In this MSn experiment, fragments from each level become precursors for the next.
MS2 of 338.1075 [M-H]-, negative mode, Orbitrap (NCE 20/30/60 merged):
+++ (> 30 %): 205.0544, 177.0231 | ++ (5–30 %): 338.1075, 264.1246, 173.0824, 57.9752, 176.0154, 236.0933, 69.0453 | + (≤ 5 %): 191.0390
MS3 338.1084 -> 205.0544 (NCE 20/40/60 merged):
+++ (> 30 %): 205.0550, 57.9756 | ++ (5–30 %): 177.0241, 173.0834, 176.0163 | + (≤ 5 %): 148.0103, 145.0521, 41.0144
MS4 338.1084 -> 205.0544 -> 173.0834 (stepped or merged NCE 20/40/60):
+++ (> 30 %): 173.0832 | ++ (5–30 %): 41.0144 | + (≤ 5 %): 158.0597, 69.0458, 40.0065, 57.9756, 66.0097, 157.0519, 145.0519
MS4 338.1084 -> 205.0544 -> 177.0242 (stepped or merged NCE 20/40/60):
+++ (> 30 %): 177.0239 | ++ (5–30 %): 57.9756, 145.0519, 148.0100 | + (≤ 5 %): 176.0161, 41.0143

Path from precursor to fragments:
C17H16N5OS- -(C8H7NO)-> C9H9N4S- -(S)-> C9H9N4-
C17H16N5OS- -(C8H7NO)-> C9H9N4S- -(C2H4)-> C7H5N4S-
FORMULA: C17H17N5OS
SMILES: CCn1c(SCC(=O)Nc2ccccc2)nnc1-c1cccnc1
